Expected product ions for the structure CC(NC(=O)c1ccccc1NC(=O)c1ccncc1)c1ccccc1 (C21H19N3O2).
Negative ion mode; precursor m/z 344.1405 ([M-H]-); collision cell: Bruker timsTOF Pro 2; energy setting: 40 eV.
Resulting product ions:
78.035 100
118.030 22
122.025 9
145.041 8
161.036 81
167.062 24
169.077 76
170.061 7
195.056 29
197.072 52
208.065 11
222.067 31
223.087 8
225.103 12
265.098 49
311.107 7
326.129 9
329.118 3
344.139 34
CCS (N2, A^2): 182.1
